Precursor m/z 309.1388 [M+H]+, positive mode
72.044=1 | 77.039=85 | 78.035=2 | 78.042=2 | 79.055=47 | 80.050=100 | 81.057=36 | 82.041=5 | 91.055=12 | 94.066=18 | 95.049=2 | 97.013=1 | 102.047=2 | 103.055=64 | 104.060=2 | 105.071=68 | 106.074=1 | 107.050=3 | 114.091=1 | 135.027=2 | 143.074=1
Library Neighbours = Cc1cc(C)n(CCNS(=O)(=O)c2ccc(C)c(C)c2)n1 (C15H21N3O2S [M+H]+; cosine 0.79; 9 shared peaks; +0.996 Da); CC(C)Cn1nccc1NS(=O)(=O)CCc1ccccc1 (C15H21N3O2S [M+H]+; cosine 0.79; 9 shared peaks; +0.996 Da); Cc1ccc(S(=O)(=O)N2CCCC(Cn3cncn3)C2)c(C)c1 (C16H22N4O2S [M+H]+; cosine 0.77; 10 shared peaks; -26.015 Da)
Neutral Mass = 308.1307
Formula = C14H20N4O2S
Fragments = 105.071 C8H9+; 103.055 C8H7+; 77.039 C6H5+
Diagnostic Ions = 91.055 = benzyl/tropylium, 77.039 = phenyl
Rdbe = 7
Smiles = CCc1ccccc1S(=O)(=O)NCc1cn(C(C)C)nn1
Instrument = Bruker timsTOF Pro 2
Collision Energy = 60 eV
Ccs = 173.8
